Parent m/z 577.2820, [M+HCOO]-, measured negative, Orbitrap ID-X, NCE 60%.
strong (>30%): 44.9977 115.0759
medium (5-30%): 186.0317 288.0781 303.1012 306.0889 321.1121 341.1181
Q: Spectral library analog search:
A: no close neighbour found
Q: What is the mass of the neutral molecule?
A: 532.2836
Q: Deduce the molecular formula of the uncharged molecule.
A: C30H41FO7
Q: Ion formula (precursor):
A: C31H42FO9-
Q: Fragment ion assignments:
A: 115.0759 C6H11O2-, 44.9977 CHO2-
Q: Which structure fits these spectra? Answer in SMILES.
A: CC(C)(C)CC(=O)OCC(=O)C12OC(C)(C)OC1CC1C3CCC4=CC(=O)C=CC4(C)C3(F)C(O)CC12C
Q: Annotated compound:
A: Triamcinolone hexacetonide
